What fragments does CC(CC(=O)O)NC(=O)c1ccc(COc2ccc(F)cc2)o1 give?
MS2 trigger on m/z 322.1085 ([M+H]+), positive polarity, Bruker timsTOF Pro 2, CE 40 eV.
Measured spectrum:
      m/e        RA
===================
 219.0461      1.00
 149.0408      0.09
 135.0607      0.07
 125.0402      0.07
 163.0559      0.07
 115.0546      0.06
 112.0397      0.05
 191.0507      0.05
 171.0449      0.04
 145.0451      0.04
 143.0494      0.04
 236.0724      0.03
Ion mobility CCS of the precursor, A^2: 174.5
